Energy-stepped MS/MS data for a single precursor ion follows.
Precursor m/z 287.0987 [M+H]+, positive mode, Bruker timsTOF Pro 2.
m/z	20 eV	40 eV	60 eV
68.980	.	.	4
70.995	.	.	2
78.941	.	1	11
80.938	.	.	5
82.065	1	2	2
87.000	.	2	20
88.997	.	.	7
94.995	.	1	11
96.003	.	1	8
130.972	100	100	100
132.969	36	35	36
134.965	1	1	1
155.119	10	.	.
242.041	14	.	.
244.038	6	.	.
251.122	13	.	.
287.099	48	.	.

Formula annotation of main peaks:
251.122 C13H19N2OS+, 242.041 C11H13ClNOS+, 155.119 C8H15N2O+, 130.972 C5H4ClS+, 94.995 C5H3S+
Molecular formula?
C13H19ClN2OS
Structure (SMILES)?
CCNC(=O)C1CCN(Cc2ccc(Cl)s2)CC1
